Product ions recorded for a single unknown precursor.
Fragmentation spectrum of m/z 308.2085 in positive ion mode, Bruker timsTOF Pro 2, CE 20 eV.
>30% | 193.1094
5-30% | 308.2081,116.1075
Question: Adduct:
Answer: [M+H]+
Question: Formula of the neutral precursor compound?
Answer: C15H25N5O2
Question: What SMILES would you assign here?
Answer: CC1(O)CCCN(C(=O)NCc2nnc3n2CCCCC3)C1
